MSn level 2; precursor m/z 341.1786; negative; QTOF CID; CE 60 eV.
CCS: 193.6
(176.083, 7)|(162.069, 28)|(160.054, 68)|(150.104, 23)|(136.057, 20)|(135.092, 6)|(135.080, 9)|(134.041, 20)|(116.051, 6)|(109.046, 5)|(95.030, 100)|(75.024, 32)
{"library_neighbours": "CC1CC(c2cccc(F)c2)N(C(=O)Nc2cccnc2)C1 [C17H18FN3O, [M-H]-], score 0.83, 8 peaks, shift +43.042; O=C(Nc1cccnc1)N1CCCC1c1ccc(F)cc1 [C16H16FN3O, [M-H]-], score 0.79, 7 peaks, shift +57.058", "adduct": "[M-H]-", "neutral_mass": "342.1856", "formula": "C19H23FN4O", "precursor_ion": "C19H22FN4O-", "fragments": "162.069 C8H8N3O-, 150.104 C8H12N3-, 134.041 C8H5FN-, 95.030 C6H4F-, 75.024 C6H3-", "smiles": "CC(C)(C)c1ncc(NC(=O)N2CCCC2c2cccc(F)c2)cn1"}
